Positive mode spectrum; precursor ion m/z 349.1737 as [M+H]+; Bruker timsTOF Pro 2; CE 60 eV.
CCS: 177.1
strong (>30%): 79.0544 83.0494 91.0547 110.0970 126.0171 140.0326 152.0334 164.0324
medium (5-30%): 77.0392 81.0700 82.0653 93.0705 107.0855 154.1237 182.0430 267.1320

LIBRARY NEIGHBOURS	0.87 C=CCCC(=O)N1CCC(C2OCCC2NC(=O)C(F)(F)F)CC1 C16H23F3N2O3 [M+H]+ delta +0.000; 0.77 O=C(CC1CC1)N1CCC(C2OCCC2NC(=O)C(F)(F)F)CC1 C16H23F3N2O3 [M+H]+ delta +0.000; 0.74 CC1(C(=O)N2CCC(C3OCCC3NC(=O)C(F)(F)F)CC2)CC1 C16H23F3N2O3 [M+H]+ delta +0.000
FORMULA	C16H23F3N2O3
FRAGMENTS	140.0326 C4H5F3NO+; 110.0970 C7H12N+; 83.0494 C5H7O+
SMILES	CC1CC1C(=O)N1CCC(C2OCCC2NC(=O)C(F)(F)F)CC1
